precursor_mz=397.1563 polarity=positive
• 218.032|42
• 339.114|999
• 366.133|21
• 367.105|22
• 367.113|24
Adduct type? [M+Na]+
Neutral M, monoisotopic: 374.1664
Formulas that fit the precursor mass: C20H26N2O3S (+1.8 ppm), C19H31ClO3S (-3.1 ppm), C16H26N2O8 (-4.9 ppm), C11H23N10O3P (-5.7 ppm); 90 CHNOPSFCl formulas within 10 ppm
Assigned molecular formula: C20H26N2O3S
Identify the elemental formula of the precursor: C20H26N2NaO3S+
Interpreted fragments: 339.114 C17H20N2NaO2S+
Putative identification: 2-[2-(2,3-dimethoxyphenyl)-1,3-thiazol-4-yl]-N-(4-methylcyclohexyl)acetamide
Structure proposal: COc1cccc(-c2nc(CC(=O)NC3CCC(C)CC3)cs2)c1OC
MS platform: Bruker timsTOF Pro 2
Collision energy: 60 eV
Collision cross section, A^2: 201.0
